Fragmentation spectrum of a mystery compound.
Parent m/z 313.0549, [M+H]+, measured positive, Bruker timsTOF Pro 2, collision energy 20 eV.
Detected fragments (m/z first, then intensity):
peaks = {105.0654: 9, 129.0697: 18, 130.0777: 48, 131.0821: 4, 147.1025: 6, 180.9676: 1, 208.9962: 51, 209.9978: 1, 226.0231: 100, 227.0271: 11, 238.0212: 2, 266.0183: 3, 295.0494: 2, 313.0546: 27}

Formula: C13H17BrN2O2
Smiles: NC(CO)C(=O)NCC1(c2ccccc2Br)CC1
Name: (2R)-2-amino-N-{[1-(2-bromophenyl)cyclopropyl]methyl}-3-hydroxypropanamide
